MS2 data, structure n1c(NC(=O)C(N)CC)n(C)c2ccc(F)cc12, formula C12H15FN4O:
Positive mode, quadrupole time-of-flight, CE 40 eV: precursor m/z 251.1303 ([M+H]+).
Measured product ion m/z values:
strong (>30%): 166.078 [C8H9FN3+]
medium (5-30%): 151.055 192.057 [C9H7FN3O+]
weak (<5%): 125.052 149.051 [C8H6FN2+] 150.059 [C8H7FN2+] 177.034 [C8H4FN3O+] 206.109 [C11H13FN3+]
Collision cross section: 155.0
